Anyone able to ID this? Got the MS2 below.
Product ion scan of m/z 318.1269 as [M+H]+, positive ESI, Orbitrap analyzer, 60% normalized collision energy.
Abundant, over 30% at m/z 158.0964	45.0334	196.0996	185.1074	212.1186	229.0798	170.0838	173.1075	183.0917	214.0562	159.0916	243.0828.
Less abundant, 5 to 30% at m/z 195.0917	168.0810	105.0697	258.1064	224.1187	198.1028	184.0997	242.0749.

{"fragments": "229.0798 C13H13N2S+; 214.0562 C12H10N2S+; 212.1186 C13H14N3+; 196.0996 C13H12N2+; 185.1074 C12H13N2+; 183.0917 C12H11N2+; 170.0838 C11H10N2+; 45.0334 C2H5O+", "formula": "C16H19N3O2S", "rdbe": "9", "groups": "amide, methoxy, thioether, benzene ring, pyrazole", "smiles": "COCC(=O)Nc1c2c(nn1-c1ccc(C)cc1C)CSC2"}
